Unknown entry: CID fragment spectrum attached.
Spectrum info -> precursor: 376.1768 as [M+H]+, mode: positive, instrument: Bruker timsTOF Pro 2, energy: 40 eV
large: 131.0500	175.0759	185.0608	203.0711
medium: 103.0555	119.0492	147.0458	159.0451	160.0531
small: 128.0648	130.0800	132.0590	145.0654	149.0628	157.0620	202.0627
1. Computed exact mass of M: 375.1682
2. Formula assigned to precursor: C20H26NO6+
3. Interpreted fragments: 203.0711 C12H11O3+; 175.0759 C11H11O2+; 131.0500 C9H7O+
4. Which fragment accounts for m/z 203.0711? C12H11O3+
5. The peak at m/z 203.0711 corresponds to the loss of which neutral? C8H15NO3
6. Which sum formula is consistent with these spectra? C20H25NO6
7. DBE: 9
8. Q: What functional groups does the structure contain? carboxylic acid; amide; benzene ring
9. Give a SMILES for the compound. O=C(O)CCN(C(=O)C1CC1c1ccc2c(c1)OCCO2)C1CCOCC1
